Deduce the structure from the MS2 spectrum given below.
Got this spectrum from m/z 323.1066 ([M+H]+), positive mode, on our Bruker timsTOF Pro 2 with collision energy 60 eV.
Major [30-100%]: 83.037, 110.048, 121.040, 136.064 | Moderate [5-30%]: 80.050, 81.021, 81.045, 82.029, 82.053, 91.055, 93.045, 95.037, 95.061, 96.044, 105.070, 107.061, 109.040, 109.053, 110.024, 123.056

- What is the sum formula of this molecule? C15H18N2O4S
- Compound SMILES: Cc1ccc(S(=O)(=O)Nc2ccc(=O)n(CCO)c2)cc1C
